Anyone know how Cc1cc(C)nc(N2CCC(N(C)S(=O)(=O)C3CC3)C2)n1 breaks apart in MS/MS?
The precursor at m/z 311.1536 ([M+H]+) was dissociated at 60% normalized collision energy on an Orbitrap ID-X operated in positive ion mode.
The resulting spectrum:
abundant (above 30% of base peak) at m/z 136.0868	137.0946	176.1182.
less abundant (5-30%) at m/z 70.0650	96.0442	108.0680	109.0759	124.0868	125.0708	147.0916	148.0869	150.1025	159.0916	161.0947	162.1026	174.1026.
